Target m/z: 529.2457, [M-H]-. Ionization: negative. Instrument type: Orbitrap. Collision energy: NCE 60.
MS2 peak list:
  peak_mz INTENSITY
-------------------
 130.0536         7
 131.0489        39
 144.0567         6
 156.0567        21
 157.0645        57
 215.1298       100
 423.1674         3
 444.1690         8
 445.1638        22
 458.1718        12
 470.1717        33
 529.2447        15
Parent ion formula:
C31H29N8O-
For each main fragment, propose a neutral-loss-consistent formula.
470.1717 C28H20N7O-, 458.1718 C27H20N7O-, 445.1638 C26H19N7O-, 444.1690 C27H20N6O-, 130.0536 C8H6N2-
Best-fit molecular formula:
C31H30N8O
What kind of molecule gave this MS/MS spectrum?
Diazinanes / Piperazines
Structure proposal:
Cc1cccc(C)c1-n1c(=O)c2cnc(Nc3ccc(N4CCN(C)CC4)cc3)nc2n2c3ccccc3nc12
Which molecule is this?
Lck Inhibitor
